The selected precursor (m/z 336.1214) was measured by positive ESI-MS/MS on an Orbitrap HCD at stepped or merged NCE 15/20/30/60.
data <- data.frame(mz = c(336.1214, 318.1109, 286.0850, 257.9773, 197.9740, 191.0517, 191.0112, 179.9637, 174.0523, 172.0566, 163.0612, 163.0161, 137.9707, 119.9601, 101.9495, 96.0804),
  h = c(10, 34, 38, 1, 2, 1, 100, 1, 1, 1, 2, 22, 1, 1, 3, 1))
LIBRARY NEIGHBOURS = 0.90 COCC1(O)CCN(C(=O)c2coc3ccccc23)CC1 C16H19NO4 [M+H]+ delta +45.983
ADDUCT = [M+H]+
NEUTRAL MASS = 335.1145
CANDIDATE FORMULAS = C15H17F4NO3 (-1.0 ppm), C15H18ClN5O2 (-2.3 ppm), C12H18FN3O7 (+3.7 ppm), C10H20F3N3O4S (+4.4 ppm); 39 CHNOPSFCl formulas within 5 ppm
FORMULA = C15H17F4NO3
NEUTRAL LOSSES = H2O (water) to 318.1109
SMILES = COCC1(O)CCN(C(=O)c2cc(C(F)(F)F)ccc2F)CC1
